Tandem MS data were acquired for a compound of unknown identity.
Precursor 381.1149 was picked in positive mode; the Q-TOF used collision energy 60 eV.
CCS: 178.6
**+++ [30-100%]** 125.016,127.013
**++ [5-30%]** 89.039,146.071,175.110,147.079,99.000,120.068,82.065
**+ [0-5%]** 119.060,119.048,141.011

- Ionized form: [M+H]+
- Looking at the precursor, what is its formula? C17H22ClN4O2S+
- Determine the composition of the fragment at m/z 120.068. C7H8N2+
- What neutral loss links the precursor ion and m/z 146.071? C9H14ClNO2S
- Structurally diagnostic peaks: 125.016 = chlorobenzyl
- Identify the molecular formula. C17H21ClN4O2S
- rdbe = 9
- What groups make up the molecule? secondary amine, sulfonamide, benzene ring, piperidine, pyrazole, aryl chloride
- Best-matching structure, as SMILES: Cc1cccc(Cl)c1S(=O)(=O)N1CCC(n2ncc3c2CNC3)CC1
